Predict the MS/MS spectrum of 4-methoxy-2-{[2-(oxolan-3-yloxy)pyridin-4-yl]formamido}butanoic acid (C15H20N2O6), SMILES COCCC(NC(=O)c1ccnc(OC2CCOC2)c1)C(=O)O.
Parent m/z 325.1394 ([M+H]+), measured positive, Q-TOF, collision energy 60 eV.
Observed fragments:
#m/z|rel. int. (%)|ion
177.067|43.2|C9H9N2O2+
159.056|19.0|C9H7N2O+
149.036|9.6|C7H5N2O2+
147.056|24.6|C8H7N2O+
132.044|8.8|C8H6NO+
131.061|15.3|C8H7N2+
122.024|100.0|C6H4NO2+
121.040|23.9|C6H5N2O+
120.081|29.9|C8H10N+
105.057|20.4|C7H7N+
104.049|23.2|C7H6N+
95.036|52.6|C5H5NO+
94.029|86.2|C5H4NO+
91.054|14.9|
79.054|13.4|
77.039|18.2|
71.049|11.3|C4H7O+
67.018|16.0|C4H3O+
66.034|18.7|C4H4N+
Ion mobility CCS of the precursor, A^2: 178.3
